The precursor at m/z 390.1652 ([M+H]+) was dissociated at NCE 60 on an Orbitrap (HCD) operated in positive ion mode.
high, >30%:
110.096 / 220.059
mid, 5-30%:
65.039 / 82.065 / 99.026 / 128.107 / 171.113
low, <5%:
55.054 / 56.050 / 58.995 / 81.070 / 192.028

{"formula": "C20H24FN3O2S", "precursor_ion": "C20H25FN3O2S+", "fragments": "220.059 C12H11FNS+; 128.107 C7H14NO+; 110.096 C7H12N+", "groups": "tertiary amine; carbamate; benzene ring; piperidine; thiazole; aryl fluoride", "smiles": "CC(C)(NC(=O)OC1CN2CCC1CC2)c1csc(-c2ccc(F)cc2)n1", "name": "Ibiglustat"}
